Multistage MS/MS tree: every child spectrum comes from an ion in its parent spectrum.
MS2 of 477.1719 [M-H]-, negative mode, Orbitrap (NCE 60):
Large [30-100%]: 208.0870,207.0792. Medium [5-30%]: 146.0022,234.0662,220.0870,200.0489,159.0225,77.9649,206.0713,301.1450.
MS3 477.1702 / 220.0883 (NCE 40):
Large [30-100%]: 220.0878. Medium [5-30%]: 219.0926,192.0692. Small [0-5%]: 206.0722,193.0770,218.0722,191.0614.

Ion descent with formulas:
C24H25N6O3S-, minus C10H15N3O3S gives C14H10N3-
formula: C24H26N6O3S
smiles: CCn1cnc(S(=O)(=O)N2CCCC(C(=O)Nc3ccc(-c4nc5ccccc5[nH]4)cc3)C2)c1
name: N-[4-(1H-1,3-BENZODIAZOL-2-YL)PHENYL]-1-[(1-ETHYL-1H-IMIDAZOL-4-YL)SULFONYL]PIPERIDINE-3-CARBOXAMIDE
